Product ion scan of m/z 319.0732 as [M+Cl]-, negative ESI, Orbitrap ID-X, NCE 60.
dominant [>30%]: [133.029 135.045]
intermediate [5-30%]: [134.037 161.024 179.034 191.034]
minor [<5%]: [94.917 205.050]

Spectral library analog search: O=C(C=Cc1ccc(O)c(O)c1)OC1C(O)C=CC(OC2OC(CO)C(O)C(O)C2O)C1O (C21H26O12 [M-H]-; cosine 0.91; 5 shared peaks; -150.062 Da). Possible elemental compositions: C8H15F3N6S (+2.5 ppm), C17H16O4 (-3.7 ppm), C8H18FN4O4P (-4.1 ppm); 19 CHNOPSFCl formulas within 5 ppm. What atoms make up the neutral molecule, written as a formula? C17H16O4.
